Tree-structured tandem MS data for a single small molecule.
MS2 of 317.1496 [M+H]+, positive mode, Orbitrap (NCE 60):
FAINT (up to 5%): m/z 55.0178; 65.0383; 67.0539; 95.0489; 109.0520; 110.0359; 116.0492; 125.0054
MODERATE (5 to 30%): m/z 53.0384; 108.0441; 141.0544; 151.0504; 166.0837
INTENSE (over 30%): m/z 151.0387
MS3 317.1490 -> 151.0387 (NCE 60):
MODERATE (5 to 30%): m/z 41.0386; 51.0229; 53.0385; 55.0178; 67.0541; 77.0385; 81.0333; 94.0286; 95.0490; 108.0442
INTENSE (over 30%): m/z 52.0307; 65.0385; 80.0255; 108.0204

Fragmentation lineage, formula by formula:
C17H21N2O4+ -(C9H14N2O)-> C8H7O3+
Question: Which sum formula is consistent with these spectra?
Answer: C17H20N2O4
Question: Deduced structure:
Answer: COc1cc(C(=O)NN=Cc2ccc(C)o2)ccc1OC(C)C
Question: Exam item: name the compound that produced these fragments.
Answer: 4-isopropoxy-3-methoxy-N'-[(5-methyl-2-furyl)methylene]benzohydrazide
